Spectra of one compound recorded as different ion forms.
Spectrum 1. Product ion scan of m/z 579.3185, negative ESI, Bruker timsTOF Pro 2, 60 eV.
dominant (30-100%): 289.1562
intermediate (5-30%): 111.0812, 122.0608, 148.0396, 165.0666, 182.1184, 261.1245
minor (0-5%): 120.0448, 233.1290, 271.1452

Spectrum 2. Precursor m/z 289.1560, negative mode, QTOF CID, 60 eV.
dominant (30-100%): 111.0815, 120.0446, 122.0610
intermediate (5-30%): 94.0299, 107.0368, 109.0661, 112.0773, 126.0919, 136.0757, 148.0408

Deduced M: 290.1629 from 579.3185 as [2M-H]-, 290.1633 from 289.1560 as [M-H]-.
{"formula": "C16H22N2O3", "fragments": "from the [M-H]- precursor, 126.0919 C7H12NO-, 122.0610 C7H8NO-, 120.0446 C7H6NO-, 111.0815 C7H11O-, 94.0299 C5H4NO-", "name": "5-(3-{4-hydroxy-1-azaspiro[4.4]nonan-1-yl}-3-oxopropyl)-1,2-dihydropyridin-2-one", "smiles": "O=C(CCc1ccc(=O)[nH]c1)N1CCC(O)C12CCCC2"}
